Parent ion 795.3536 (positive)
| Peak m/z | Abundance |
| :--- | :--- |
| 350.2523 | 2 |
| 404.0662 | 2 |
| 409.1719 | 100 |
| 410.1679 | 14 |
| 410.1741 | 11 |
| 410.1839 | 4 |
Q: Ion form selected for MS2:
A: [2M+Na]+
Q: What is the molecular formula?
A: C19H25F3N2O3
Q: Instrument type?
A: Bruker timsTOF Pro 2
Q: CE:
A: 20 eV
Q: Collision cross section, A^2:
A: 259.1
